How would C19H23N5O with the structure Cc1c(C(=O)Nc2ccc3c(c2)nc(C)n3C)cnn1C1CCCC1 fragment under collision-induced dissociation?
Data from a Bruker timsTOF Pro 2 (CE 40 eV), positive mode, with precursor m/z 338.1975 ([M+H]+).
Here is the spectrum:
mz[109.0404] = 3 <C5H5N2O+>
mz[161.0957] = 3
mz[162.1034] = 17 <C9H12N3+>
mz[188.0827] = 24 <C10H10N3O+>
mz[270.1356] = 100 <C14H16N5O+>
mz[338.1988] = 13 <C19H24N5O+>
